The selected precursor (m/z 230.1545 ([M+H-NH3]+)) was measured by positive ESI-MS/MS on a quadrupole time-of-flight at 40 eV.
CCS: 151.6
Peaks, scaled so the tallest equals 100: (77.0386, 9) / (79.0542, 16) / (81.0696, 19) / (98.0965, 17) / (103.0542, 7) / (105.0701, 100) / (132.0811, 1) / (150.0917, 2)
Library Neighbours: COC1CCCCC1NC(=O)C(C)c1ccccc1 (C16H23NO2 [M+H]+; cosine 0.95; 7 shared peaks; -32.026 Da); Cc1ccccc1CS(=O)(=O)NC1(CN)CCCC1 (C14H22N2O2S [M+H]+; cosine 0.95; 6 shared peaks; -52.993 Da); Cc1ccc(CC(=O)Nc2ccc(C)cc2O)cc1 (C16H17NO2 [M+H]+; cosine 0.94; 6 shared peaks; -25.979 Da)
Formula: C15H22N2O
Fragments: 105.0701 C8H9+, 98.0965 C6H12N+, 81.0696 C6H9+
Diagnostic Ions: 77.0386 = phenyl
Smiles: CC(C(=O)NC1CCCCC1N)c1ccccc1
